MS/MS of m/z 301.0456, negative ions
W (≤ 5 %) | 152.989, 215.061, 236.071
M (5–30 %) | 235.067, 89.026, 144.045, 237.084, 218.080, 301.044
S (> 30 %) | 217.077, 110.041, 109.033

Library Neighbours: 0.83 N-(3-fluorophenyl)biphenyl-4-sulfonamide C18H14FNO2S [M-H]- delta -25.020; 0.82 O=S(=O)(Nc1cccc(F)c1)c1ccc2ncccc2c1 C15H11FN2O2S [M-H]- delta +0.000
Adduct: [M-H]-
Neutral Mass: 302.0525
Candidate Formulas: C13H5F3N6 (+0.3 ppm), C15H11FN2O2S (+1.2 ppm), C12H15ClF4S (+3.2 ppm), C12H15O7P (-8.8 ppm), C13H15ClO6 (-9.4 ppm); 64 CHNOPSFCl formulas within 10 ppm
Formula: C15H11FN2O2S
Fragments: 152.989 C6H3NO2S-, 110.041 C6H5FN-, 89.026 C6H3N-
Rdbe: 11
Smiles: O=S(=O)(Nc1ccccc1F)c1cccc2ncccc12
Instrument: Bruker timsTOF Pro 2
Collision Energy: 40 eV
Ccs: 161.4
